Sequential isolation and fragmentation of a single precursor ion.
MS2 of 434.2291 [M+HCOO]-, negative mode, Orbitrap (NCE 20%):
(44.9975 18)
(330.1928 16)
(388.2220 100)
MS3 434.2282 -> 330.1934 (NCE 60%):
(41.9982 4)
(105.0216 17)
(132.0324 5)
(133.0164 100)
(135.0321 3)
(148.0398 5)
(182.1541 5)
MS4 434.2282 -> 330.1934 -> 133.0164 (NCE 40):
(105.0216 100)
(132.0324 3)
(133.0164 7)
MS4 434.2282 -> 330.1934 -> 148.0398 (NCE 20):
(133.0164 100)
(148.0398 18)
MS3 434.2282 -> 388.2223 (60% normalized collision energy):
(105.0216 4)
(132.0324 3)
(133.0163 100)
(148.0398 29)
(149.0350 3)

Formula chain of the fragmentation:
C22H32N3O6- -(CH2O2)-> C21H30N3O4-
Question: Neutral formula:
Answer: C21H31N3O4
Question: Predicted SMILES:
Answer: COc1cc(C=NNC(=O)C2CCC(C(C)(C)C)CC2)ccc1OCC(N)=O
